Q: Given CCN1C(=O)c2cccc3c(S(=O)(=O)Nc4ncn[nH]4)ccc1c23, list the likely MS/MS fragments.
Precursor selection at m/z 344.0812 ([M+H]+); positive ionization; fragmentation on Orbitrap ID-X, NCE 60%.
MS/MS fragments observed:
strong (>30%): 181.0522 [C12H7NO+] 184.0393 196.0757 [C13H10NO+] 212.0706 214.0863
medium (5-30%): 182.0600 [C12H8NO+] 213.0420
weak (<5%): 129.0571 156.0443 157.0520 168.0808 [C12H10N+] 185.0471 186.0549 197.0470 200.0705
